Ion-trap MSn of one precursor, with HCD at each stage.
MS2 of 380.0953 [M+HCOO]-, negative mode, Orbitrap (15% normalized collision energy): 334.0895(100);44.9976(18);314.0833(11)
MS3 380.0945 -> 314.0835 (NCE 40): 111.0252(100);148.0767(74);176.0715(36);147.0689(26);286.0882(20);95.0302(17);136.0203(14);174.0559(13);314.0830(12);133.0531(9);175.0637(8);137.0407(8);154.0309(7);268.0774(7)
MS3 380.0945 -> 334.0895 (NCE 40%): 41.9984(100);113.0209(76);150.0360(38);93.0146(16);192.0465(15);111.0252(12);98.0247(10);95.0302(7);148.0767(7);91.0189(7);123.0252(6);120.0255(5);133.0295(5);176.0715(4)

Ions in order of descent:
C18H16F2NO6- -(CH3FO2)-> C17H13FNO4-
C18H16F2NO6- -(CH2O2)-> C17H14F2NO4-
- Formula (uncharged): C17H15F2NO4
- SMILES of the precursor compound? CC(O)(CNC(=O)c1ccc(F)cc1F)c1ccc2c(c1)OCO2
